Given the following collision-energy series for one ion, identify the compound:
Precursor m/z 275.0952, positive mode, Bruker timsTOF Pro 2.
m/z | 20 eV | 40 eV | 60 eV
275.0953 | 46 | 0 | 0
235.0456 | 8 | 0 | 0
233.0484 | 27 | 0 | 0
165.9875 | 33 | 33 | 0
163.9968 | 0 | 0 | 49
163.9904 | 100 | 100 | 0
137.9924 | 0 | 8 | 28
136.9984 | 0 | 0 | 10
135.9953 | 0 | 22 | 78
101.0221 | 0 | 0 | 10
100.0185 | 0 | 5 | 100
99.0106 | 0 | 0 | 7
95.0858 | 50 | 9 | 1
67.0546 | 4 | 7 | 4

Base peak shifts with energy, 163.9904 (C8H3ClNO+) first, then 100.0185 (C7H2N+) at the top of the ramp.
1. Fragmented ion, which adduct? [M+H]+
2. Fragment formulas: 233.0484 C12H10ClN2O+, 163.9904 C8H3ClNO+, 135.9953 C7H3ClN+, 100.0185 C7H2N+, 95.0858 C7H11+
3. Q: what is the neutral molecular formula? C15H15ClN2O
4. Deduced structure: N#Cc1ccc(Cl)c(C(=O)N2CCCC2C2CC2)c1
